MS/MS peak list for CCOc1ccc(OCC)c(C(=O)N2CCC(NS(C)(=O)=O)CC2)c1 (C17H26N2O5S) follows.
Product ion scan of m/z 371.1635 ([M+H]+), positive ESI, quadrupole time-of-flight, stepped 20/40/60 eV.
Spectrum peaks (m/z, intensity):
mz I(rel) assignment
81.0340 56 C5H5O+
109.0293 171
137.0243 536
165.0554 459 C9H9O3+
193.0867 999 C11H13O3+
371.1643 46 C17H27N2O5S+
CCS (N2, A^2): 194.4
